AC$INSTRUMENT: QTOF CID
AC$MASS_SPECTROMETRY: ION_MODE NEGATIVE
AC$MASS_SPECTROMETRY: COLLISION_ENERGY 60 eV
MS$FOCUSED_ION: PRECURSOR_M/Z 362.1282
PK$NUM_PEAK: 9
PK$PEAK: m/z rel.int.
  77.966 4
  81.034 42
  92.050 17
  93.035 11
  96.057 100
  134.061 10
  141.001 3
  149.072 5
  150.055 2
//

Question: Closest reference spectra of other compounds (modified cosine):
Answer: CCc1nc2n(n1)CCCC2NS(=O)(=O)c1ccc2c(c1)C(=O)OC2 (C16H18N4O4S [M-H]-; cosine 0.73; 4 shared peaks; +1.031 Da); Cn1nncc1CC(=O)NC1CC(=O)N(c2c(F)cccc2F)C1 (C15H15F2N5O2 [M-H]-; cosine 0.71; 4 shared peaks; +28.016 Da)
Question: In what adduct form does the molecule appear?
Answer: [M-H]-
Question: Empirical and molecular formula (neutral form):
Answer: C16H21N5O3S
Question: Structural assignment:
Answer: CCc1nc2n(n1)CCCC2NS(=O)(=O)c1ccc(C(=O)NC)cc1
